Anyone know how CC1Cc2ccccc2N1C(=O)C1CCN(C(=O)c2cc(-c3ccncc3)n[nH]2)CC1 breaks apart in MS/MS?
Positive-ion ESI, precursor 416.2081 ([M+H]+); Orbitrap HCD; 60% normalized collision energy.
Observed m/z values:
s above 30% of base peak at m/z 112.0754 [C6H10NO+] / 116.0492 [C8H6N+] / 144.0442 [C9H6NO+] / 172.0505 [C9H6N3O+] / 190.0611.
m 5-30% at m/z 84.0805 [C5H10N+] / 89.0383 [C7H5+] / 134.0962 [C9H12N+].
